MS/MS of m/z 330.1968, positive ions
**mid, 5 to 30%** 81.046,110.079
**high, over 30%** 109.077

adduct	[M+H]+
neutral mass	329.1885
formula	C14H27N5O2S
rdbe	4
smiles	C1CN(S(=O)(=O)NC(C)C)CCCN1Cc1cnn(CC)c1
name	4-[(1-ethyl-1H-pyrazol-4-yl)methyl]-N-(propan-2-yl)-1,4-diazepane-1-sulfonamide
instrument	Bruker timsTOF Pro 2
collision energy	40 eV
